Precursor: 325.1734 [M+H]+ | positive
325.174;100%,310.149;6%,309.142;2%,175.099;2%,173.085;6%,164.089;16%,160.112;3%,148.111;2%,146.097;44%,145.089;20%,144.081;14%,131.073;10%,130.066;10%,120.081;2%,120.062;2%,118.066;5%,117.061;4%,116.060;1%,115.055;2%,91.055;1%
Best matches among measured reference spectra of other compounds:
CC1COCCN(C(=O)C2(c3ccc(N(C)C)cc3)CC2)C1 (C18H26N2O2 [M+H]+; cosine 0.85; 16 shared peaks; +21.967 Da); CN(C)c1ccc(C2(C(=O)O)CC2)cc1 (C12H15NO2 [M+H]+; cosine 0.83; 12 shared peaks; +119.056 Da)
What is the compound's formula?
C17H22F2N2O2
Note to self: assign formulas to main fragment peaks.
164.089 C7H12F2NO+; 146.097 C10H12N+; 145.089 C10H11N+
Report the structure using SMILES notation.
CN(C)c1ccc(C2(C(=O)N3CCOCC(F)(F)C3)CC2)cc1
Instrument:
Bruker timsTOF Pro 2
CE:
stepped 20/40/60 eV
